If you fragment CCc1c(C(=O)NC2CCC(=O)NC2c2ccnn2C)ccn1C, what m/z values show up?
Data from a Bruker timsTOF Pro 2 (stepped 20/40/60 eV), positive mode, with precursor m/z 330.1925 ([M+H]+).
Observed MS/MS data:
mz,intensity,formula
93.0577,11,C6H7N+
98.0841,4,C5H10N2+
108.0810,8,C7H10N+
121.0526,7,
136.0762,100,C8H10NO+
330.1922,2,C17H24N5O2+
